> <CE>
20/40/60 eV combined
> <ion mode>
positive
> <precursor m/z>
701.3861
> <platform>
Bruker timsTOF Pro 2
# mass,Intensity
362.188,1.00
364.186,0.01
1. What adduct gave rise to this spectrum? [2M+Na]+
2. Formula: C17H29N3O2S
